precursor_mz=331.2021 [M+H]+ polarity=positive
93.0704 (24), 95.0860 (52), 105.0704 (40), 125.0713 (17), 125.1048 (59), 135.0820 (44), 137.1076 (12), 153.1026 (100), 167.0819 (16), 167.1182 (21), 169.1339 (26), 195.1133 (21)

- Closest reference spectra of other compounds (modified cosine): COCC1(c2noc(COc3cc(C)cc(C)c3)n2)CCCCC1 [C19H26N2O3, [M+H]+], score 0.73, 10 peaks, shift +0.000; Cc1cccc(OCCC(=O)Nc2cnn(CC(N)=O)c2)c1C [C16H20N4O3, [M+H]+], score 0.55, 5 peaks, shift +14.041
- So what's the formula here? C19H26N2O3
- Assign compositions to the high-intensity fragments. 153.1026 C8H13N2O+; 135.0820 C9H11O+; 95.0860 C7H11+
- Annotation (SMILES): CCc1ccccc1OCc1nc(C2(COC)CCCCC2)no1
- Instrument: Bruker timsTOF Pro 2
- Energy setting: 40 eV
- Collision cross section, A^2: 179.0
